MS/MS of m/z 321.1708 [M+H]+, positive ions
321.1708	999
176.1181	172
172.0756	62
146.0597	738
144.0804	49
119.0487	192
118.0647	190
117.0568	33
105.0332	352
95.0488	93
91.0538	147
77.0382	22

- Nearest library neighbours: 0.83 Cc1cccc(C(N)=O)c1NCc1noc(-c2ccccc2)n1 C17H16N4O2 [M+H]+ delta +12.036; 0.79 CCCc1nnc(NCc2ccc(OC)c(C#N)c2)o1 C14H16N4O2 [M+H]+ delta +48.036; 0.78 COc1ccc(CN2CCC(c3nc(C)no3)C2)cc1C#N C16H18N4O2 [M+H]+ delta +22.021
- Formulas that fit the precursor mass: C19H20N4O (-0.6 ppm), C16H29FOS2 (-2.7 ppm), C16H21FN4O2 (-4.2 ppm), C16H26F2O2S (+4.3 ppm), C8H22F2N6O5 (+4.8 ppm); 15 CHNOPSFCl formulas within 5 ppm
- Best-fit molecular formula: C19H20N4O
- Parent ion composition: C19H21N4O+
- What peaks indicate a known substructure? 91.0538 = benzyl/tropylium, 77.0382 = phenyl
- SMILES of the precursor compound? CC(C)(C)c1cn2nc(C(=O)N3Cc4ccccc4C3)ccc2n1
- MS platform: Orbitrap ID-X
- CE: NCE 20/45/60 merged
